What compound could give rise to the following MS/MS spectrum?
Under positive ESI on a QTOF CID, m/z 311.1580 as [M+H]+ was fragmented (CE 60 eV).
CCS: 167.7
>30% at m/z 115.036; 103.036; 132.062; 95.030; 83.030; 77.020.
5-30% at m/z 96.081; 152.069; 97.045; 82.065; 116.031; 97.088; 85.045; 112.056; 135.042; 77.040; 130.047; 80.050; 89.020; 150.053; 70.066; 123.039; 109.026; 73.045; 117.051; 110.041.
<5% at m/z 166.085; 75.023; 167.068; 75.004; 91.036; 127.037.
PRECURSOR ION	C13H22F3N2O3+
FRAGMENTS	132.062 C6H8F2N+; 115.036 C6H5F2+; 103.036 C5H5F2+
FORMULA	C13H21F3N2O3
SMILES	COC1(C(F)(F)F)CCN(C(=O)NCC2CCCO2)CC1
